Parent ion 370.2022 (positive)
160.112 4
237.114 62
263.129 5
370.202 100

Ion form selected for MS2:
[M+H]+
What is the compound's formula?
C23H23N5
Q: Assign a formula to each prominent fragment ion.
263.129 C16H15N4+; 237.114 C14H13N4+; 160.112 C11H14N+
What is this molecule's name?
1-(2-METHYLPHENYL)-4-{2-PHENYLPYRAZOLO[1,5-A]PYRAZIN-4-YL}PIPERAZINE
Compound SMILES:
Cc1ccccc1N1CCN(c2nccn3nc(-c4ccccc4)cc23)CC1
Instrument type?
Orbitrap ID-X
Which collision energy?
NCE 20%
